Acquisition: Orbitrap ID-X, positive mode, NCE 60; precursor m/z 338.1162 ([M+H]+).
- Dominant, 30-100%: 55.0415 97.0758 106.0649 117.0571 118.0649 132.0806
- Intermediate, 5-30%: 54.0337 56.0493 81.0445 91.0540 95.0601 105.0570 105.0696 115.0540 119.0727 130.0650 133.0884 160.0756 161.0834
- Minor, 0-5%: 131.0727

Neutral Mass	337.1096
Formula	C15H19N3O4S
Groups	carboxylic acid, aniline nitrogen, sulfonamide, benzene ring, pyrazole
Smiles	Cc1cnn(C)c1S(=O)(=O)Nc1ccc(CCCC(=O)O)cc1
